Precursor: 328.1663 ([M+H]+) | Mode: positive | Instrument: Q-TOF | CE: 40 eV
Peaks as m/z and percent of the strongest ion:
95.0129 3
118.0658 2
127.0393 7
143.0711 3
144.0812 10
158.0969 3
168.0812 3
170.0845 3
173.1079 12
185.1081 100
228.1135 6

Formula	C18H21N3O3
Smiles	COC(=O)C1(C(=O)NCc2c(C)nn(-c3ccccc3)c2C)CC1
